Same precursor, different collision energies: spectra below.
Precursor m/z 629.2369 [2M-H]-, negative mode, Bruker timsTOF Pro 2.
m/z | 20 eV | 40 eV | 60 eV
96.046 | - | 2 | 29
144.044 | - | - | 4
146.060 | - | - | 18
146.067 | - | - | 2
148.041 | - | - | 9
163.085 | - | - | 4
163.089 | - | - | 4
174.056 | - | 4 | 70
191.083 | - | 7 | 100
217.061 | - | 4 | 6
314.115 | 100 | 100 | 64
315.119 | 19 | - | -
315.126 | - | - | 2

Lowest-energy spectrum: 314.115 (C16H16N3O4-) on top. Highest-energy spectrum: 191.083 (C10H11N2O2-) on top.
Formula: C16H17N3O4
Smiles: CC(NC(=O)NCc1ccco1)c1ccc2c(c1)NC(=O)CO2
